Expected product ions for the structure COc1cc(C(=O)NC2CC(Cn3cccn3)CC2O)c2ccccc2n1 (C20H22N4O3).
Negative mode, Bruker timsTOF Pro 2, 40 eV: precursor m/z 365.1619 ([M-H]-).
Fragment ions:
67.031	9	C3H3N2-
138.056	7	C7H8NO2-
143.037	73
158.061	100	C10H8NO-
204.078	2
206.094	5	C10H12N3O2-
363.147	2
365.161	4	C20H21N4O3-
CCS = 193.5
